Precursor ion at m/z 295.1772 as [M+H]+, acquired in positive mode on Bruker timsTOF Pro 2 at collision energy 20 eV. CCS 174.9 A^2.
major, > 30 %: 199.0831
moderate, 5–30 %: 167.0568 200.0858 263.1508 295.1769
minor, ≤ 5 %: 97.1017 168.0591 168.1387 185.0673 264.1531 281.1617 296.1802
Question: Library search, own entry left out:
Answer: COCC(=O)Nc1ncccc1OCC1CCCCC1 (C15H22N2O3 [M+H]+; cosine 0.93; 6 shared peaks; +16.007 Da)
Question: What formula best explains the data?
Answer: C14H22N4O3
Question: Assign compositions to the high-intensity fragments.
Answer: 263.1508 C13H19N4O2+, 199.0831 C7H11N4O3+, 167.0568 C6H7N4O2+, 97.1017 C7H13+
Question: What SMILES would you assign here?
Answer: CN(C(=O)Cn1cnc(C(=O)OC)n1)C1CCCCC1C
